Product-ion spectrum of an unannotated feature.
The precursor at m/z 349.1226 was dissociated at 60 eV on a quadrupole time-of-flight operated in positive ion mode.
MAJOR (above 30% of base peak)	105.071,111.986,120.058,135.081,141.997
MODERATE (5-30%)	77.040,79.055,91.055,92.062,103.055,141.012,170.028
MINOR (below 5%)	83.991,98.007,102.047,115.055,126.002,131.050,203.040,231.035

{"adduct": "[M+H]+", "formula": "C17H20N2O4S", "smiles": "CCOC(=O)c1csc(CNC(=O)Cc2ccc(C)c(OC)c2)n1"}
